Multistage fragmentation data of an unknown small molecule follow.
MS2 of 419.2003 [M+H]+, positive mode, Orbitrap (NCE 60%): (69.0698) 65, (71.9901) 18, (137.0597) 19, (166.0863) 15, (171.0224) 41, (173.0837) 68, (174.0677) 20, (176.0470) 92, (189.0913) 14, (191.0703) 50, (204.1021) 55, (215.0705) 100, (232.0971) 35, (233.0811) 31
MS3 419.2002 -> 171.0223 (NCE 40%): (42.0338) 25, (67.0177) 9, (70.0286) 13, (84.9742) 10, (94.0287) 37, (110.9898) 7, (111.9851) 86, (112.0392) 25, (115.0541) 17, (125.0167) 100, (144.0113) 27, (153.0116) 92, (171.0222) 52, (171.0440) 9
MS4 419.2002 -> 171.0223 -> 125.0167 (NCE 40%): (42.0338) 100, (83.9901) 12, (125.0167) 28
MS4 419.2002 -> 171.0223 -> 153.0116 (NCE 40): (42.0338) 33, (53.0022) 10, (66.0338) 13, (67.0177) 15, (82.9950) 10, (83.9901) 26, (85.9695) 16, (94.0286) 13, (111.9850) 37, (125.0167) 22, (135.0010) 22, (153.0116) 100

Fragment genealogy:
C22H31N2O4S+ -(C16H24O2)-> C6H7N2O2S+ -(CH2O2)-> C5H5N2S+
C22H31N2O4S+ -(C16H24O2)-> C6H7N2O2S+ -(H2O)-> C6H5N2OS+
FORMULA	C22H30N2O4S
SMILES	COc1ccc(OC)c(C2NC(=S)NC(C)=C2C(=O)OC2CCC(C)C(C)C2)c1
